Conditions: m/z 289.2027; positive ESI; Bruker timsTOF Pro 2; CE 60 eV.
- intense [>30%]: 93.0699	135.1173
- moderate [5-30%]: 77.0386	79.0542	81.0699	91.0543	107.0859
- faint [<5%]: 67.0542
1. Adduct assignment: [M+H]+
2. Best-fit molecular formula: C16H24N4O
3. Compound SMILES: CN(Cc1ncnn1C)C(=O)C12CC3CC(CC(C3)C1)C2
4. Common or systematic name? N-methyl-N-[(1-methyl-1H-1,2,4-triazol-5-yl)methyl]adamantane-1-carboxamide
